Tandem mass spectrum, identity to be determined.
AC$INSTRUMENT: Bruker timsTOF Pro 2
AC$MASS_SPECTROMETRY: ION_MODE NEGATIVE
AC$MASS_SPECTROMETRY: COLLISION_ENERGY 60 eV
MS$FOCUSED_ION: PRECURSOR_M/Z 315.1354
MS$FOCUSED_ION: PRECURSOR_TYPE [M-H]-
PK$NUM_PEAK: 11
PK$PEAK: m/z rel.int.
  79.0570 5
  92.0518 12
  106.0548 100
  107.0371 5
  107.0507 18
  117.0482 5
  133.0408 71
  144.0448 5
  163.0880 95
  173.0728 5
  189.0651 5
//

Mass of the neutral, [M-H]- basis: 315.1354 + 1.0073 = 316.1427 Da
Mass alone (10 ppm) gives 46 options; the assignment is C17H20N2O4, error +1.2 ppm, RDBE 9.
Annotated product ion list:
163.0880 C9H11N2O-, loss of C8H8O3
133.0408 C7H5N2O-, loss of C10H14O3
107.0507 C7H7O-, loss of C10H12N2O3
106.0548 C6H6N2-, loss of C11H13O4
92.0518 C6H6N-, loss of C11H13NO4
Likely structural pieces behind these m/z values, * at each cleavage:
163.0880 *Nc1ccc(NC(=O)CC)cc1
106.0548 *Nc1ccc(N*)cc1
The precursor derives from 6-[(4-propanamidophenyl)carbamoyl]cyclohex-3-ene-1-carboxylic acid (C17H20N2O4), SMILES CCC(=O)Nc1ccc(NC(=O)C2CC=CCC2C(=O)O)cc1.
